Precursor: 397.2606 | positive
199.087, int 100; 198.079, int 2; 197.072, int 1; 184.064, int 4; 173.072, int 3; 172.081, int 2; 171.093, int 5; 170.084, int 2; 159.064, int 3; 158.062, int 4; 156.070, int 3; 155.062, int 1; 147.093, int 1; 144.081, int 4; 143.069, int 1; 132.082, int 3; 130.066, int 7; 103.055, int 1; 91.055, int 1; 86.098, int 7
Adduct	[M+H]+
Formula	C23H32N4O2
Precursor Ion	C23H33N4O2+
Fragments	199.087 C12H11N2O+; 184.064 C11H8N2O+; 171.093 C11H11N2+; 156.070 C10H8N2+; 86.098 C5H12N+
Groups	amide, tertiary amine, benzene ring, piperidine, pyrazole
Smiles	Cc1ccccc1-n1ncc(C(=O)NCC2(N3CCCCC3)CCOCC2)c1C
Instrument	Bruker timsTOF Pro 2
Collision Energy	60 eV
Ccs	203.1
